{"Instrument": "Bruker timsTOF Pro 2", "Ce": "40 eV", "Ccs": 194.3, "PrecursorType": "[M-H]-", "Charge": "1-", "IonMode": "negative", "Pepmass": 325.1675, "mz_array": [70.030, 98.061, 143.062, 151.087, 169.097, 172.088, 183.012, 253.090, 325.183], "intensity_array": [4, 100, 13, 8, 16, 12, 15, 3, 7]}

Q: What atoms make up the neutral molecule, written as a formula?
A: C18H22N4O2
Q: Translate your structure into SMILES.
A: CC1CC1C(=O)NCCC(=O)NCc1ncc(-c2ccccc2)[nH]1
Q: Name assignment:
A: 3-[(2-methylcyclopropyl)formamido]-N-[(5-phenyl-1H-imidazol-2-yl)methyl]propanamide
